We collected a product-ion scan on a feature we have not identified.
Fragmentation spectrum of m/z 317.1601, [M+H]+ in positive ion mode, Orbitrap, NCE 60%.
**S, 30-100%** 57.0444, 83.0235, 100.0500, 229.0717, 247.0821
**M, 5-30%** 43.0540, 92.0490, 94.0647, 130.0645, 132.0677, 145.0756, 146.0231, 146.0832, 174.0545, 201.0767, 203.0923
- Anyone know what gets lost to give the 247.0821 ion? C5H10
- Molecular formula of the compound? C16H20N4O3
- Does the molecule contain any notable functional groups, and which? ester; aniline nitrogen; benzene ring
- Proposed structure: CCCCCOC(=O)c1ccc(Nc2nc(=O)[nH]nc2C)cc1
